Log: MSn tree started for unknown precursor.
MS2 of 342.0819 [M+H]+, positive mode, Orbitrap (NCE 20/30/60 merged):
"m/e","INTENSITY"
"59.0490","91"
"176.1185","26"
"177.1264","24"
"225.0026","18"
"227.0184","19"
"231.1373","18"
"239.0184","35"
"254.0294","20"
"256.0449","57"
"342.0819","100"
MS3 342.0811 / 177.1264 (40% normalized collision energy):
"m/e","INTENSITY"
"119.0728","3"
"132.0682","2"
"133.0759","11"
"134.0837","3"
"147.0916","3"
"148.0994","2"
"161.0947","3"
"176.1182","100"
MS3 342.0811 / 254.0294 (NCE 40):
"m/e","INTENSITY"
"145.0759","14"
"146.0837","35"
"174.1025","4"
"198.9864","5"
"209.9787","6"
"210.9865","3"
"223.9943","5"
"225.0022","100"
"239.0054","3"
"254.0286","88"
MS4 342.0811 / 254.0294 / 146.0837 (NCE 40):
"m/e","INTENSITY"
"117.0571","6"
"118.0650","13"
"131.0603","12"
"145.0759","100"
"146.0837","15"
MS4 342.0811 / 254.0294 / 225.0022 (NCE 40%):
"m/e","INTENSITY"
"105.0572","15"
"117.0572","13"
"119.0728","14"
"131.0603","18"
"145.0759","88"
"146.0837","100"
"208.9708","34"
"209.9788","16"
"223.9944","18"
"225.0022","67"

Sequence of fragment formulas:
C14H21BrN3O2+, minus C4H8O2 gives C10H13BrN3+, minus CH3BrN gives C9H10N2+
C14H21BrN3O2+, minus C4H8O2 gives C10H13BrN3+, minus CH3N gives C9H10BrN2+
formula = C14H20BrN3O2
smiles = COC(C)C(=O)N1CCc2c(Br)cnc(N(C)C)c2C1
